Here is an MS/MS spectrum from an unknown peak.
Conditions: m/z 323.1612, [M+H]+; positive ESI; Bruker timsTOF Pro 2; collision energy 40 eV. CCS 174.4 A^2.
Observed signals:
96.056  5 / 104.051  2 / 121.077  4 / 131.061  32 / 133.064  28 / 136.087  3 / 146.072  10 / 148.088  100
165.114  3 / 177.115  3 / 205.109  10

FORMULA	C17H18N6O
SMILES	Nc1ccc(C2CCCN2C(=O)Cn2ncc3ccccc32)nn1
